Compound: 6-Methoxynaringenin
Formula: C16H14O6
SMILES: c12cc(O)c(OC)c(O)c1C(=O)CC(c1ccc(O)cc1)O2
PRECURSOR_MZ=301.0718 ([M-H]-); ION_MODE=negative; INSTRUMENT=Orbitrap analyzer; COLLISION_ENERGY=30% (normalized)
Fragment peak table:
strong (>30%): 165.991 [C7H2O5-] 286.049 [C15H10O6-]
medium (5-30%): 119.050 [C8H7O-] 166.999 [C7H3O5-] 180.007 [C8H4O5-] 181.015 [C8H5O5-] 301.073 [C16H13O6-]
weak (<5%): 93.035 [C6H5O-] 110.001 [C5H2O3-] 137.996 [C6H2O4-] 152.012 [C7H4O4-] 207.030 [C10H7O5-] 230.059 [C13H10O4-] 258.054 [C14H10O5-]
